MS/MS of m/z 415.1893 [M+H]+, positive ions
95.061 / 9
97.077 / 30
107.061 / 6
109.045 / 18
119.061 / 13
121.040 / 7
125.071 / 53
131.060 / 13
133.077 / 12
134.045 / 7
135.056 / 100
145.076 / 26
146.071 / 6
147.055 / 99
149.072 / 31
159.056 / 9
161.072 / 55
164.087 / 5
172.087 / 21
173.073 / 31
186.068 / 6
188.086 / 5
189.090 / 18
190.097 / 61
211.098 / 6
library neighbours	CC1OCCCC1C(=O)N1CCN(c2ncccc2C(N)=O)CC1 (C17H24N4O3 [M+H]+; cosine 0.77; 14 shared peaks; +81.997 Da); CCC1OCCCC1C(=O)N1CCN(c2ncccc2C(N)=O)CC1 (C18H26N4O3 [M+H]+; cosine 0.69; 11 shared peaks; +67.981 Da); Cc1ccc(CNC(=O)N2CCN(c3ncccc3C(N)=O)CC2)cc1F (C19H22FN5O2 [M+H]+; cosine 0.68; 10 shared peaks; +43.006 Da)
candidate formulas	C22H35ClOS2 (+0.6 ppm), C20H23FN6O3 (+1.1 ppm), C14H27F5N2O6 (+7.5 ppm), C10H26F4N8O3S (+8.6 ppm); 125 CHNOPSFCl formulas within 10 ppm
formula	C20H23FN6O3
fragments	190.097 C10H12N3O+; 147.055 C8H7N2O+; 145.076 C9H9N2+; 125.071 C6H9N2O+; 97.077 C5H9N2+
smiles	N1(c2ncccc2C(N)=O)CCN(C(=O)CNC(=O)NCc2ccc(F)cc2)CC1
instrument	Bruker timsTOF Pro 2
collision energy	60 eV
ccs	191.0
